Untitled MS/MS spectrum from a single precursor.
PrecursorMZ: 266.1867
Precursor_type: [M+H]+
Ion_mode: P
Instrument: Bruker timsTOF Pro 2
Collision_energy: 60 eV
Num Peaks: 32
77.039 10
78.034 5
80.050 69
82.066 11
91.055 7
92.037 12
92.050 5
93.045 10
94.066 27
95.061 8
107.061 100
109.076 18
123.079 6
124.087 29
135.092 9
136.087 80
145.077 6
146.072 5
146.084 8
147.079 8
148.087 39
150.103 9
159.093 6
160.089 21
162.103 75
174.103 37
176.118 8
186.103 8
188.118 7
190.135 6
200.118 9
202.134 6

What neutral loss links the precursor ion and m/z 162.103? C5H12O2
Identify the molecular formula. C14H23N3O2
Annotated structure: COCC1CN(c2ncc(C)c(C)n2)CC(C)(C)O1
